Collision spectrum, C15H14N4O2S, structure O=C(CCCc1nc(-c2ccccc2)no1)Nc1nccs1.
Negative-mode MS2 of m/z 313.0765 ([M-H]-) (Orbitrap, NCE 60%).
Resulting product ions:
productMz = [63.9622,65.0143,71.9912,99.0022];
height = [10,10,6,100];
